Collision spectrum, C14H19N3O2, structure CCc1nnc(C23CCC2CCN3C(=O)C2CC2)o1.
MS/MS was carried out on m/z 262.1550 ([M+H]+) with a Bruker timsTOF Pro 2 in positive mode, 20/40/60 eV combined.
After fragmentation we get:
<pre>
69.0339  14% C4H5O+
80.0503  3% C5H6N+
81.0577  2% C5H7N+
82.0654  21% C5H8N+
94.0658  3% C6H8N+
96.0812  53% C6H10N+
113.0717  4%
121.0765  13% C7H9N2+
138.1032  22% C7H12N3+
139.0868  10% C7H11N2O+
164.1078  4% C10H14NO+
165.1037  2% C9H13N2O+
166.0989  2% C8H12N3O+
176.1184  5% C10H14N3+
177.1052  5%
194.1295  100% C10H16N3O+
206.1293  21% C11H16N3O+
234.1242  3% C12H16N3O2+
262.1555  36% C14H20N3O2+
</pre>
CCS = 160.2
